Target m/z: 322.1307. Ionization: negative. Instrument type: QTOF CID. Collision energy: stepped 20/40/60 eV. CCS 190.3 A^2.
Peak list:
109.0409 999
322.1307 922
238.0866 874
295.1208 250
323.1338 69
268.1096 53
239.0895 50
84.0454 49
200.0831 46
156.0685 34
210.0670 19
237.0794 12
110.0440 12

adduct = [M-H]-
neutral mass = 323.1382
fragments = 295.1208 C16H15N4O2-, 200.0831 C11H10N3O-, 109.0409 C5H5N2O-
neutral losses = CHN (hydrogen cyanide) to 295.1208
formula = C17H17N5O2
smiles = C1CC1c1nnc(CNC(=O)c2ccc(-n3cc(C)cn3)cc2)o1
